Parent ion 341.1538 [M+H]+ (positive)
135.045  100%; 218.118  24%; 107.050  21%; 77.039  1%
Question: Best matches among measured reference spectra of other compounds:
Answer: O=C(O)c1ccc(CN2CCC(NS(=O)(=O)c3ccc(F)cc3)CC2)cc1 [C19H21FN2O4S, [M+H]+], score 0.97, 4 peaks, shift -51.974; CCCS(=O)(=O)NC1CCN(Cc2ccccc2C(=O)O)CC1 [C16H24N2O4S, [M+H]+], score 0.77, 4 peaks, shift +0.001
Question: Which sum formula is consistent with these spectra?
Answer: C16H24N2O4S
Question: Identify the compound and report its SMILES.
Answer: CCCS(=O)(=O)NC1CCN(Cc2ccc(C(=O)O)cc2)CC1
Question: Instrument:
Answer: Bruker timsTOF Pro 2
Question: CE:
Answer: 40 eV
Question: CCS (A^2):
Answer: 181.6
